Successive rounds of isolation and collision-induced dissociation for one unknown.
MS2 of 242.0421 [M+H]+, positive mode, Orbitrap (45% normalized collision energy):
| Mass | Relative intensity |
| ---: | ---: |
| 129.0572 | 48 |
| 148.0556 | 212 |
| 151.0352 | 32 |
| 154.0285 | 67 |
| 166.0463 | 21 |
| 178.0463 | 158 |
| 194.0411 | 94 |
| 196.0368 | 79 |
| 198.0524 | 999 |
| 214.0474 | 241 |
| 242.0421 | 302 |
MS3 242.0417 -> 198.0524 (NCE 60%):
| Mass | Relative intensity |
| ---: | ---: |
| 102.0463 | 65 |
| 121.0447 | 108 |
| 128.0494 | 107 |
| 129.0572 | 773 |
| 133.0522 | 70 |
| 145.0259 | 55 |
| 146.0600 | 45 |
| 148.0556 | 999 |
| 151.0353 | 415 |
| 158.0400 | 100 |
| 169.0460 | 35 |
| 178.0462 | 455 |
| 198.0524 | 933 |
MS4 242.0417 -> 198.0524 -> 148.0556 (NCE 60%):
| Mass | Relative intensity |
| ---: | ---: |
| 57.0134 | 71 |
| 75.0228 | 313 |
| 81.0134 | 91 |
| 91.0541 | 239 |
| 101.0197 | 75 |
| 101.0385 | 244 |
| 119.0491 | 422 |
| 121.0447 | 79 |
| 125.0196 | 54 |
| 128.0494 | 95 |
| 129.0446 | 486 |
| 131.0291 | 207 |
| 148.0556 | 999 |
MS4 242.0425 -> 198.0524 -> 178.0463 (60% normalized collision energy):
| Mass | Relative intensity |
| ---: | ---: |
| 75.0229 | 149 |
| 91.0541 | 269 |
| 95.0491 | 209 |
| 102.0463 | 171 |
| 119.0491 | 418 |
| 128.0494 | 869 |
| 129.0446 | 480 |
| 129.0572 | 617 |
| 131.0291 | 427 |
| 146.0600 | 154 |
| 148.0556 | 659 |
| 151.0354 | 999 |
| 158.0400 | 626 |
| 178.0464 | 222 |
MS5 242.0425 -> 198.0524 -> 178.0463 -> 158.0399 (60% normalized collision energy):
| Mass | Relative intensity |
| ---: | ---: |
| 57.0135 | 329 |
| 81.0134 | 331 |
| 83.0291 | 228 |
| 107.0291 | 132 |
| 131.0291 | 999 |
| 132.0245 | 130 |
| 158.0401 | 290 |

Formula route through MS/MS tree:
C11H7F3NO2+ -(CO2)-> C10H7F3N+ -(CF2)-> C9H7FN+
C11H7F3NO2+ -(CO2)-> C10H7F3N+ -(FH)-> C10H6F2N+ -(FH)-> C10H5FN+
Empirical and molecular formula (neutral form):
C11H6F3NO2
Which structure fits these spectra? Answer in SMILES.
O=C(O)c1cnc2ccccc2c1C(F)(F)F
